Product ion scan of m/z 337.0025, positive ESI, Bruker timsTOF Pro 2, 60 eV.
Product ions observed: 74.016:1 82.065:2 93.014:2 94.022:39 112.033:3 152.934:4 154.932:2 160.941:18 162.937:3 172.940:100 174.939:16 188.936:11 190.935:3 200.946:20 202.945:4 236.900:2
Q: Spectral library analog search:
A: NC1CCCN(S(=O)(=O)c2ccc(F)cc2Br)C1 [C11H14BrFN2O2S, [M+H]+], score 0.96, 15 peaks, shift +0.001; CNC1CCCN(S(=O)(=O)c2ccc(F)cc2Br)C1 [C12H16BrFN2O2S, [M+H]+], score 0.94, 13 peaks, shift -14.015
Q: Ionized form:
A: [M+H]+
Q: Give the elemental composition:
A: C11H14BrFN2O2S
Q: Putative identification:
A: 1-(2-bromo-4-fluorobenzenesulfonyl)piperidin-4-amine
Q: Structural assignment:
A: NC1CCN(S(=O)(=O)c2ccc(F)cc2Br)CC1
